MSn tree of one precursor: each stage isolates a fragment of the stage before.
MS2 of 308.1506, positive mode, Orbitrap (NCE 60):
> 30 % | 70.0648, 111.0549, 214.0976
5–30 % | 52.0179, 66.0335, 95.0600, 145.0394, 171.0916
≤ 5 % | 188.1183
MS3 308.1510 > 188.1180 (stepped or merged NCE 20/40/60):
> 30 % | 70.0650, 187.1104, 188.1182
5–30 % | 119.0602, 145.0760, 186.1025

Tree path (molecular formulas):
C17H18N5O+ -(C6H4N2O)-> C11H14N3+
Precursor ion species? [M+H]+
What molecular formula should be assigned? C17H17N5O
Which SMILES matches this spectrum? c1ccc(-c2nc(C)c(C)[nH]2)cc1NC(=O)c1cnc(C)cn1
